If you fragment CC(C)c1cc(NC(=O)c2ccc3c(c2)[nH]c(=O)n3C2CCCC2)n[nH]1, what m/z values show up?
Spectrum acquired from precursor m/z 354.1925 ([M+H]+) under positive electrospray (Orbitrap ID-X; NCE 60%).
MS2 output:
105.045 3 C6H5N2+
110.035 5 C4H4N3O+
133.039 11 C7H5N2O+
135.055 17 C7H7N2O+
151.050 17
161.034 100 C8H5N2O2+
268.119 10 C14H14N5O+
